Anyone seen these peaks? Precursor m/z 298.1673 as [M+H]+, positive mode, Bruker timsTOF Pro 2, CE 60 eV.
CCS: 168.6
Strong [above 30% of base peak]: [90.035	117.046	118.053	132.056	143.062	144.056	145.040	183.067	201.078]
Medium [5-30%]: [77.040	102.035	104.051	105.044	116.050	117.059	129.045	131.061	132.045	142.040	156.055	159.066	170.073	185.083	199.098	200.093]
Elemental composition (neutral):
C16H19N5O
Can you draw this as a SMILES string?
Cc1nc2c3ccccc3nc(N(CCO)CC3CC3)n2n1
